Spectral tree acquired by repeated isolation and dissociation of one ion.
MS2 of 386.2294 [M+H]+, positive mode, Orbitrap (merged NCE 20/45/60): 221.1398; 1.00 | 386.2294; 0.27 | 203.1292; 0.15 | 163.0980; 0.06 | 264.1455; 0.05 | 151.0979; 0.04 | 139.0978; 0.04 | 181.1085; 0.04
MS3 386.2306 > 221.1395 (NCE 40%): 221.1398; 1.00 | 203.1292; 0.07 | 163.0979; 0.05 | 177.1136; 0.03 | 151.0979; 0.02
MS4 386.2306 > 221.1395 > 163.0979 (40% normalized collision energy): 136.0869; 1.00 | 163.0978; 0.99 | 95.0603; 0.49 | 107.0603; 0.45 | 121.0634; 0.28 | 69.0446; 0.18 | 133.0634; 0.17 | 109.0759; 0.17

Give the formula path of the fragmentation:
C19H28N7O2+ -(C8H11N3O)-> C11H17N4O+ -(C3H6O)-> C8H11N4+
- So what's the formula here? C19H27N7O2
- What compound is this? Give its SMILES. CN(C)c1cc(N2CC(O)CC2CNC(=O)C2CC(n3ccnc3)C2)ncn1
